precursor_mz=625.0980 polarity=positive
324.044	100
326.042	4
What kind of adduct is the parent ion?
[2M+Na]+
What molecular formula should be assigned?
C13H16ClNO3S
Instrument:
Bruker timsTOF Pro 2
Collision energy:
20 eV
CCS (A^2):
230.0
